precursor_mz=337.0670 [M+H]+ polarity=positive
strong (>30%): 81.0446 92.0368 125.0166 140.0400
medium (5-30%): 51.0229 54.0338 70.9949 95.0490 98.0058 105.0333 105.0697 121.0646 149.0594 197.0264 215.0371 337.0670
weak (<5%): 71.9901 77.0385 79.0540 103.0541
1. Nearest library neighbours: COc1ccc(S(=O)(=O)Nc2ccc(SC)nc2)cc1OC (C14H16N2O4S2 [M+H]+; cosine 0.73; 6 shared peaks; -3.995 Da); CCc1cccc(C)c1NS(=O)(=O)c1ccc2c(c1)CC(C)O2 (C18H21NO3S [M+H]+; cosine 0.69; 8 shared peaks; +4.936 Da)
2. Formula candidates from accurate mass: C11H20F3O2PS2 (+0.8 ppm), C15H16N2O3S2 (-1.5 ppm), C15H10F6O2 (+3.6 ppm); 57 CHNOPSFCl formulas within 5 ppm
3. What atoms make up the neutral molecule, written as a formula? C15H16N2O3S2
4. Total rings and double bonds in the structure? 9
5. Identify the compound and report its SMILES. CSc1ccc(NS(=O)(=O)c2cccc3c2OCCC3)nc1
6. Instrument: Orbitrap ID-X, MSn scans merged into one pseudo-MS2
7. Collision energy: NCE 20/30/40/60 merged
